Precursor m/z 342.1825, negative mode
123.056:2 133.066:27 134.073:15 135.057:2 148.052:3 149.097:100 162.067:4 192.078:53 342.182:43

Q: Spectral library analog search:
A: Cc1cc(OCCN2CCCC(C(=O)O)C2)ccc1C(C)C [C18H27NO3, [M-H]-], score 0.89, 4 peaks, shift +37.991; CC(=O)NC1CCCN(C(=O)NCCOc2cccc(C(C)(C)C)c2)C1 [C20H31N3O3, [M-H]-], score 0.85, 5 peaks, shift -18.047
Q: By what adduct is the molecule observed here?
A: [M-H]-
Q: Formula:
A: C19H25N3O3
Q: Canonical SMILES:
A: Cc1n[nH]c(=O)c(C(=O)NCCOc2cccc(C(C)(C)C)c2)c1C
Q: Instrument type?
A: Bruker timsTOF Pro 2
Q: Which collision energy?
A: 20/40/60 eV combined
Q: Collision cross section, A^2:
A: 190.0
